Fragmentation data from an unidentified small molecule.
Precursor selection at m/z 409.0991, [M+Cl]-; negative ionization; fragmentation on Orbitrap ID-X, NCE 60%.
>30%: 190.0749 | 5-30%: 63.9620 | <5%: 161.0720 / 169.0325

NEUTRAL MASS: 374.1300
PRECURSOR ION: C19H22ClN2O4S-
FRAGMENTS: 190.0749 C10H10N2O2-, 169.0325 C8H9O2S-, 63.9620 O2S-
FORMULA: C19H22N2O4S
RDBE: 10
GROUPS: lactam, methoxy, aniline nitrogen, sulfonamide, benzene ring
SMILES: COc1ccc(NS(=O)(=O)CCc2ccccc2)cc1N1CCCC1=O
